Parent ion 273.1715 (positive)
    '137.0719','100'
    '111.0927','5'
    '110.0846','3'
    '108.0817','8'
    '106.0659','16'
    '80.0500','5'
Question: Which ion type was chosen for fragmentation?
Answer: [M+H]+
Question: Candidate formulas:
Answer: C15H20N4O (+1.9 ppm), C15H28S2 (+3.6 ppm), C13H25N2O2P (-4.2 ppm), C14H25ClN2O (-4.8 ppm), C14H24O5 (+6.8 ppm); 10 CHNOPSFCl formulas within 10 ppm
Question: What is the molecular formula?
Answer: C15H20N4O
Question: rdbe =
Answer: 8
Question: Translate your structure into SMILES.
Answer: Cc1nn(C)c(C)c1C(=O)N(C)C(C)c1cccnc1
Question: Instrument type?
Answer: Bruker timsTOF Pro 2
Question: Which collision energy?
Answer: 40 eV
Question: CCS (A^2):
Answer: 168.8
